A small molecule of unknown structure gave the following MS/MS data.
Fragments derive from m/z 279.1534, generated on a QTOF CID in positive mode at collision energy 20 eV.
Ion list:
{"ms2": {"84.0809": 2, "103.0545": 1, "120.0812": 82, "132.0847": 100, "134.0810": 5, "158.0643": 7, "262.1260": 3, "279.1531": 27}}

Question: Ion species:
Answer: [M+H]+
Question: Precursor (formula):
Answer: C15H23N2OS+
Question: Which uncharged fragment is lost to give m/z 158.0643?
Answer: C8H11N
Question: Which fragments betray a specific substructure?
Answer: 120.0812 = phenylalanine immonium
Question: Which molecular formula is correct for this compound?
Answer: C15H22N2OS
Question: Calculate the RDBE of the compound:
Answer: 6
Question: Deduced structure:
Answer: CSCC1CCN(C(=O)C(N)Cc2ccccc2)C1
